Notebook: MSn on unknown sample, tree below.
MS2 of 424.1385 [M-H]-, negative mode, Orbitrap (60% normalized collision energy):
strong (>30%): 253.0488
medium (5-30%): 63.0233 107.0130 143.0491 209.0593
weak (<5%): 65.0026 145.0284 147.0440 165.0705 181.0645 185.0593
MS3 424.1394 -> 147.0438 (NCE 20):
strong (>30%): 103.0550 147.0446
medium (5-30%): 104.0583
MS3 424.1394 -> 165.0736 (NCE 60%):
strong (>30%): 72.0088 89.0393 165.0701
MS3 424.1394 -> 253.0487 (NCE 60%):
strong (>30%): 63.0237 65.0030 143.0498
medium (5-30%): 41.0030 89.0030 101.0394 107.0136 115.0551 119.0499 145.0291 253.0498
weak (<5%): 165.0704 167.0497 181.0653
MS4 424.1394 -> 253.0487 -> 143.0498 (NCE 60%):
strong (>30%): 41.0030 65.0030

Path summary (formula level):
C23H22NO7- -(C8H13NO3)-> C15H9O4-
1. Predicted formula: C23H23NO7
2. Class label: Flavonoids / Flavones
3. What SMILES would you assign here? CC(C)CC(NC(=O)COc1cc(O)c2c(=O)cc(-c3ccccc3)oc2c1)C(=O)O
